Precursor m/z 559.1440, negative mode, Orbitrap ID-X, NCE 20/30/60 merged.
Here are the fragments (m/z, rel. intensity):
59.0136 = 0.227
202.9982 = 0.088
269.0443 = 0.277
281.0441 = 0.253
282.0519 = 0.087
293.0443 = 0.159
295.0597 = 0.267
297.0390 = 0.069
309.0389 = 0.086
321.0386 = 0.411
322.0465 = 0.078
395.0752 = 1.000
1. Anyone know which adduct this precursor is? [M-H]-
2. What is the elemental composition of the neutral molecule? C27H28O13
3. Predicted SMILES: CC1OC(c2c(O)cc3oc(-c4ccc(O)cc4)cc(=O)c3c2O)C(OC2OC(C)C(O)C(O)C2O)C(O)C1=O
